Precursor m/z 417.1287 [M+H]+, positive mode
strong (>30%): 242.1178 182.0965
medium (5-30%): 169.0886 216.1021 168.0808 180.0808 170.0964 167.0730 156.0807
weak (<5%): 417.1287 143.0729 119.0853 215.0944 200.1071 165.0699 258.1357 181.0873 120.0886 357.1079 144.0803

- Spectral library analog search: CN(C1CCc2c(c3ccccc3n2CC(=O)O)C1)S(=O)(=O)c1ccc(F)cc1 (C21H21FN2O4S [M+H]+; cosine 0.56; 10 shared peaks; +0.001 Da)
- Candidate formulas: C22H17FN6S (-1.3 ppm), C21H21FN2O4S (+2.0 ppm), C17H20F3N4O3P (-2.6 ppm), C13H25FN4O6S2 (+3.5 ppm); 108 CHNOPSFCl formulas within 5 ppm
- Molecular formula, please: C21H21FN2O4S
- Formula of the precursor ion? C21H22FN2O4S+
- What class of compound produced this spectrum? Indoles and derivatives / Carbazoles
- What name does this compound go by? Ramatroban
- Report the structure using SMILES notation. O=C(O)CCn1c2c(c3ccccc31)CC(NS(=O)(=O)c1ccc(F)cc1)CC2
- Instrument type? Orbitrap ID-X
- Energy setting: merged NCE 20/30/60
